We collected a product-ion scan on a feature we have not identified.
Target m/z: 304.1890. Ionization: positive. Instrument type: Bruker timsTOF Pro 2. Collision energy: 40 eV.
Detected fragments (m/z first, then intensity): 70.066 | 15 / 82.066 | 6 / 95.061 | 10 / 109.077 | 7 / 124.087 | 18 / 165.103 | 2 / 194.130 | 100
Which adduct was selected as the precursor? [M+H]+. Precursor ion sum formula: C14H22N7O+. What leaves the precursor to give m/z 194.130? C4H6N4. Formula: C14H21N7O. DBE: 8. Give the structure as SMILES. CC(C)c1nc(C2CCCN2Cc2nnnn2C2CC2)no1.
